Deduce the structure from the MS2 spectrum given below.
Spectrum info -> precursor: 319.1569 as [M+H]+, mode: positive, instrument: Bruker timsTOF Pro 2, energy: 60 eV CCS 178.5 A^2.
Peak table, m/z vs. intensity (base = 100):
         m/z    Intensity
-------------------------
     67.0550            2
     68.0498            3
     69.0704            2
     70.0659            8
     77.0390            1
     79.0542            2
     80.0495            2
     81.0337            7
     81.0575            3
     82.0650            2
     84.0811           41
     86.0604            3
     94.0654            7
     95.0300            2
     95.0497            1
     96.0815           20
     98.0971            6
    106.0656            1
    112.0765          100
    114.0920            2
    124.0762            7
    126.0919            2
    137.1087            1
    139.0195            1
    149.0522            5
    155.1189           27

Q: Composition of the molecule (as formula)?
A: C16H19FN4O2
Q: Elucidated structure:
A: CNC(=O)C1CCCN(Cc2nc(-c3ccc(F)cc3)no2)C1
